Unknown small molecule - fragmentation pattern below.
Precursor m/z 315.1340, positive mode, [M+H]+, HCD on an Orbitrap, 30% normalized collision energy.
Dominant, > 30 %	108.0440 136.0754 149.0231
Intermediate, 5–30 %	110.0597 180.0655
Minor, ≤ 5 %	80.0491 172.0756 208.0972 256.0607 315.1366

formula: C17H18N2O4
smiles: CCOc1ncccc1CN(C)C(=O)c1ccc2c(c1)OCO2
name: N-[(2-ETHOXYPYRIDIN-3-YL)METHYL]-N-METHYL-2H-1,3-BENZODIOXOLE-5-CARBOXAMIDE
